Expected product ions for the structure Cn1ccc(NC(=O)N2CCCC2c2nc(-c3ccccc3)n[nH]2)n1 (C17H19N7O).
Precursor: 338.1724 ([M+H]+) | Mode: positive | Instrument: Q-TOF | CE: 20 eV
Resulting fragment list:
x=124.052 y=13 [C5H6N3O+]
x=146.072 y=8 [C8H8N3+]
x=198.103 y=2 [C12H12N3+]
x=215.130 y=100 [C12H15N4+]
x=241.109 y=23 [C13H13N4O+]
x=338.173 y=5 [C17H20N7O+]
Collision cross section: 179.8
